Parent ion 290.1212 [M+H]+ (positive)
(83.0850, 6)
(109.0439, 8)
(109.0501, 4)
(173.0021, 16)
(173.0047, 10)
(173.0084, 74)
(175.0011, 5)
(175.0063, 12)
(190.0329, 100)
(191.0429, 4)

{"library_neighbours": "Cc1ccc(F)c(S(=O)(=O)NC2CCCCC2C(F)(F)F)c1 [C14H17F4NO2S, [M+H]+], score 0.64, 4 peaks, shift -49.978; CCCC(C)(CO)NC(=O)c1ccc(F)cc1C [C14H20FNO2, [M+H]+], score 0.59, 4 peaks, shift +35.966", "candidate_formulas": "C10H18F3NO5 (+0.7 ppm), C13H20FNO3S (-3.0 ppm), C11H14F3N5O (-3.9 ppm), C8H15F4N5O2 (-7.8 ppm), C9H19F3N3O2P (-9.6 ppm); 27 CHNOPSFCl formulas within 10 ppm", "formula": "C13H20FNO3S", "fragments": "190.0329 C7H9FNO2S+, 109.0439 C7H6F+, 83.0850 C6H11+", "smiles": "Cc1cccc(S(=O)(=O)NC(CO)C(C)(C)C)c1F", "instrument": "Bruker timsTOF Pro 2", "collision_energy": "20 eV", "ccs": "158.3"}
